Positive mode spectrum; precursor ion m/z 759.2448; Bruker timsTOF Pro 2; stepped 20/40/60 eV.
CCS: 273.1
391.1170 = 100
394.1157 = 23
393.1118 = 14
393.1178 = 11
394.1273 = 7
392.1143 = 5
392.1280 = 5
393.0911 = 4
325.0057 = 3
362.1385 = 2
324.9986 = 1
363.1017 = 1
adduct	[2M+Na]+
formula	C21H21ClN2O2
smiles	CN(Cc1ccccc1N1CCCC1)C(=O)c1cc2cc(Cl)ccc2o1
